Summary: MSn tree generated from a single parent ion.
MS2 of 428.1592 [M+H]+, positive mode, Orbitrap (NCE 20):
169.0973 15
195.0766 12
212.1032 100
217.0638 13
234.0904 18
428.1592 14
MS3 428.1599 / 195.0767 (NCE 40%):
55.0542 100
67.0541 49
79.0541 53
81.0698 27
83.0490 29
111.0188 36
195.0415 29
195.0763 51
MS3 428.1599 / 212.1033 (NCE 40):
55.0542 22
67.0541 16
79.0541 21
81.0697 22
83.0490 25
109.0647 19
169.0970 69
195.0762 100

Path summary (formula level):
C20H22F4N3O3+, minus C11H11F4N gives C9H11N2O3+
C20H22F4N3O3+, minus C11H8F4 gives C9H14N3O3+
Formula	C20H21F4N3O3
Name	3-({1-[3-fluoro-5-(trifluoromethyl)phenyl]cyclopropyl}methyl)-1-[5-(oxan-4-yl)-1,2-oxazol-3-yl]urea
Smiles	O=C(NCC1(c2cc(F)cc(C(F)(F)F)c2)CC1)Nc1cc(C2CCOCC2)on1
